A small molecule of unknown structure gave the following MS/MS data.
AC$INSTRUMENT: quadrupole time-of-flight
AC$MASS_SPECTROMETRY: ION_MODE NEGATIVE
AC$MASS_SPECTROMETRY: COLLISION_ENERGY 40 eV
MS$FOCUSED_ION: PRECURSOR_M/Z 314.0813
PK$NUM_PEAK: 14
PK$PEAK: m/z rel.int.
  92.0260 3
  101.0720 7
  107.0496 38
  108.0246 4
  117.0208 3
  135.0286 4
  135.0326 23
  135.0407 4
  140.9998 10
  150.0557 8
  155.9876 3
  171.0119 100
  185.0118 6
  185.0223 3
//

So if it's [M-H]-, the molecule itself is 314.0813 + 1.0073 = 315.0886 Da.
Elemental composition C12H17N3O5S (-1.0 ppm, RDBE 6), picked from 54 formulas within 10 ppm.
Reading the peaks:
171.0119 C7H7O3S-, loss of C5H9N3O2
150.0557 C8H8NO2-, loss of C4H8N2O3S
135.0326 C7H5NO2-, loss of C5H11N2O3S
107.0496 C7H7O-, loss of C5H9N3O4S
101.0720 C4H9N2O-, loss of C8H7NO4S
Structural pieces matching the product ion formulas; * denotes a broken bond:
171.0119 *c1cc(S(*)(=O)=O)ccc1OC
150.0557 *c1ccc(OC)c(C(N)=O)c1
135.0326 *Oc1ccc(*)cc1C(N)=O
107.0496 *c1ccc(OC)c(*)c1
Structure: CNC(=O)CN(C)S(=O)(=O)c1ccc(OC)c(C(N)=O)c1 (C12H17N3O5S).
